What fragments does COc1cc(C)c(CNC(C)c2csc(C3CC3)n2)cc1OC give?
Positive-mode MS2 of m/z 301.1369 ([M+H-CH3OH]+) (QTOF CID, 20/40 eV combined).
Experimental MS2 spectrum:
strong (>30%): 105.0332 [C7H5O+] 150.0912 [C9H12NO+] 152.0518 [C8H10NS+]
